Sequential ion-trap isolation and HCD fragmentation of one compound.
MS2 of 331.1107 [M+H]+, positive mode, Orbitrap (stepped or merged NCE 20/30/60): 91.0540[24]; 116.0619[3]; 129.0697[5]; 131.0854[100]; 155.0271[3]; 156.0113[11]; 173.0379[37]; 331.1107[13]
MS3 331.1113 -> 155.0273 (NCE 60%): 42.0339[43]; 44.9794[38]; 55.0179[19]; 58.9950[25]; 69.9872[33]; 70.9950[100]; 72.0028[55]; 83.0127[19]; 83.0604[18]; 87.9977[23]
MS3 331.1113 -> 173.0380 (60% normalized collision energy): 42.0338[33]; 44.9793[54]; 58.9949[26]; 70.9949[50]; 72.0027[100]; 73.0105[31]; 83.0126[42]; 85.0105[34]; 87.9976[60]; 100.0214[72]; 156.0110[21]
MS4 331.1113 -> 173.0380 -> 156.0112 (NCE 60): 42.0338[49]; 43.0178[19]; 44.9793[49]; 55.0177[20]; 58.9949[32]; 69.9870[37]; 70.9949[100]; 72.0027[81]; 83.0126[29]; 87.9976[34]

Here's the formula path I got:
C17H19N2O3S+ -(C11H12O2)-> C6H7N2OS+
C17H19N2O3S+ -(C11H10O)-> C6H9N2O2S+ -(H3N)-> C6H6NO2S+
Formula	C17H18N2O3S
Smiles	Cc1nc(CNC(=O)C2CCCc3ccccc32)sc1C(=O)O
